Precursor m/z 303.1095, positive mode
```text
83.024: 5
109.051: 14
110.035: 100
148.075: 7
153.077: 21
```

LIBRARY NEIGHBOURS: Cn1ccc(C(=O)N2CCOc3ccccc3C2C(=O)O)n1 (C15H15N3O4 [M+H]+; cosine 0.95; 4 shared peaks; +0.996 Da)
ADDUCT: [M+H]+
CANDIDATE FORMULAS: C10H21F2N2O2PS (-2.4 ppm), C14H14N4O4 (+2.4 ppm), C16H18ClF3 (-8.9 ppm); 48 CHNOPSFCl formulas within 10 ppm
FORMULA: C14H14N4O4
FRAGMENTS: 153.077 C6H9N4O+; 148.075 C9H10NO+; 110.035 C4H4N3O+; 109.051 C4H5N4+
SMILES: Cn1ncc(C(=O)N2CCOc3ccccc3C2C(=O)O)n1
NAME: 4-(2-methyl-2H-1,2,3-triazole-4-carbonyl)-2,3,4,5-tetrahydro-1,4-benzoxazepine-5-carboxylic acid
INSTRUMENT: Bruker timsTOF Pro 2
COLLISION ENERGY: 40 eV
CCS: 163.9
